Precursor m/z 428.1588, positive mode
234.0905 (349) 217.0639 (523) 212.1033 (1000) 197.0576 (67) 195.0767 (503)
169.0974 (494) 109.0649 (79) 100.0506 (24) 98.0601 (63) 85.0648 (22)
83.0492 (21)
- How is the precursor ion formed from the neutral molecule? [M+H]+
- State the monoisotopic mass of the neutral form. 427.1519
- Which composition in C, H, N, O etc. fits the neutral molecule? C20H21F4N3O3
- Major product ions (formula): 234.0905 C11H12F4N+, 217.0639 C11H9F4+, 212.1033 C9H14N3O3+, 197.0576 C11H8F3+, 195.0767 C9H11N2O3+, 169.0974 C8H13N2O2+, 98.0601 C5H8NO+
- Anyone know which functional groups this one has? urea, benzene ring, trifluoromethyl, aryl fluoride
- Proposed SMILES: O=C(NCC1(c2cc(F)cc(C(F)(F)F)c2)CC1)Nc1cc(C2CCOCC2)on1
- Instrument: Orbitrap ID-X
- Collision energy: 30% (normalized)
